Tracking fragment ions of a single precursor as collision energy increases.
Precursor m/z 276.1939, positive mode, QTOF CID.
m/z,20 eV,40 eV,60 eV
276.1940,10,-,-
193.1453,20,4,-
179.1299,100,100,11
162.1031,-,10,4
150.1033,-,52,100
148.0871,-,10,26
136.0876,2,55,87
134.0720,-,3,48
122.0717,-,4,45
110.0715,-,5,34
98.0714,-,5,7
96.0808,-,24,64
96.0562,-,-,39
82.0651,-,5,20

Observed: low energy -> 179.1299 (C9H15N4+) base peak; high energy -> 150.1033 (C8H12N3+) base peak.
Which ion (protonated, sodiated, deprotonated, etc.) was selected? [M+H]+
Best-fit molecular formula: C13H21N7
Report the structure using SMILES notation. CCn1ncnc1CN1CCCCC1c1n[nH]c(C)n1
